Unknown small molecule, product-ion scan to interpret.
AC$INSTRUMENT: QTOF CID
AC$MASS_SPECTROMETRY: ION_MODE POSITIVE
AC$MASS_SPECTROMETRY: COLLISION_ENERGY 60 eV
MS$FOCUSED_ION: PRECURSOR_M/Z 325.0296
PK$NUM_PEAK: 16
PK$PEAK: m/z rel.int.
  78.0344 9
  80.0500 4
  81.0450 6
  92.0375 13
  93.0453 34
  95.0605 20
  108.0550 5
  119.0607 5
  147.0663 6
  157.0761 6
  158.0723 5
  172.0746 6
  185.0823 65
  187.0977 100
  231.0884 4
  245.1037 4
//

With [M+H]+ as the ion type, we get M = 325.0296 - 1.0073 = 324.0223.
The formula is C12H13BrN4O2 (+0.4 ppm, RDBE 8).
Top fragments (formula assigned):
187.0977 C10H11N4+, loss of C2H3BrO2
185.0823 C10H9N4+, loss of C2H5BrO2
147.0663 C7H7N4+, loss of C5H7BrO2
93.0453 C5H5N2+, loss of C7H9BrN2O2
92.0375 C5H4N2+, loss of C7H10BrN2O2
Hence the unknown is COC(=O)C1CCn2c(nnc2-c2cc(Br)c[nH]2)C1, corresponding to C12H13BrN4O2.
